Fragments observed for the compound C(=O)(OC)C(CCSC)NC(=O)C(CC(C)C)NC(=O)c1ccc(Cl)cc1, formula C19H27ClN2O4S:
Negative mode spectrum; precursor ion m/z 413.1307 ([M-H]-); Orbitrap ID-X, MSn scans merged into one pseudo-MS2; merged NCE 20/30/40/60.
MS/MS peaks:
[41.9982,100] = CNO-; [46.9955,6] = CH3S-; [135.9954,8] = C7H3ClN-; [154.0056,22]; [158.0272,2]; [178.0858,3]
[205.0163,5]; [234.0554,4]; [248.0710,2]; [289.1098,48]; [337.1123,4]; [413.1276,4]
